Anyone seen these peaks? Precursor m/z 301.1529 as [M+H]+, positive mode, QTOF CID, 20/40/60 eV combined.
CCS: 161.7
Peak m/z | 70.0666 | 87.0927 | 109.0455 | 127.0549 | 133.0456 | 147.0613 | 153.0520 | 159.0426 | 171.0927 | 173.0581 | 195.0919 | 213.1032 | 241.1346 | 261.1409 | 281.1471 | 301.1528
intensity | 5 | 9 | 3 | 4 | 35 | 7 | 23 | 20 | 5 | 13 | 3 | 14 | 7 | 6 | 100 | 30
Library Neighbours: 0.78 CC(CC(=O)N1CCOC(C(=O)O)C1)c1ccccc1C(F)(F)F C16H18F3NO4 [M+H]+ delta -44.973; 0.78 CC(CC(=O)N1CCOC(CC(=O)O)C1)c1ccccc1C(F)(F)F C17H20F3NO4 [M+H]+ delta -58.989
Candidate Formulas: C10H25FN4OS2 (+0.8 ppm), C15H19F3N2O (+2.3 ppm), C13H16N8O (+3.1 ppm), C14H24ClF3O (-3.8 ppm), C12H20N4O5 (+7.5 ppm); 31 CHNOPSFCl formulas within 10 ppm
Formula: C15H19F3N2O
Fragments: 281.1471 C15H19F2N2O+, 213.1032 C13H13N2O+, 173.0581 C9H8F3+, 159.0426 C8H6F3+, 87.0927 C4H11N2+
Neutral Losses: FH (hydrogen fluoride) to 281.1471
Rdbe: 6
Smiles: CC(CC(=O)N1CCC(N)C1)c1ccccc1C(F)(F)F
